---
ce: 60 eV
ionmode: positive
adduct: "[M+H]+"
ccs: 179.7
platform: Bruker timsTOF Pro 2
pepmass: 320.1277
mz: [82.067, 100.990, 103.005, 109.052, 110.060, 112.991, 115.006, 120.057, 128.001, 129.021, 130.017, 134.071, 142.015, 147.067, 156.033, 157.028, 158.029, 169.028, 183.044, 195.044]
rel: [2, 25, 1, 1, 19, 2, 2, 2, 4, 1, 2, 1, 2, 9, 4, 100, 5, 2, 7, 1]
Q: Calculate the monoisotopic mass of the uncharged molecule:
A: 319.1200
Q: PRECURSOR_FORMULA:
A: C15H19ClN5O+
Q: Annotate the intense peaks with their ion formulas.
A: 183.044 C7H8ClN4+; 157.028 C5H6ClN4+; 156.033 C6H7ClN3+; 147.067 C7H7N4+; 128.001 C4H3ClN3+; 110.060 C6H8NO+
Q: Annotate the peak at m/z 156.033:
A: C6H7ClN3+
Q: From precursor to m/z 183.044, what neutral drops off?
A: C8H11NO
Q: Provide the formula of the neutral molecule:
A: C15H18ClN5O
Q: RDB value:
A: 9
Q: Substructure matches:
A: aniline nitrogen, pyridine, piperidine, pyrimidine, aryl chloride
Q: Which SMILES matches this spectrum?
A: Cc1cnccc1OC1CCN(c2ncnc(N)c2Cl)CC1
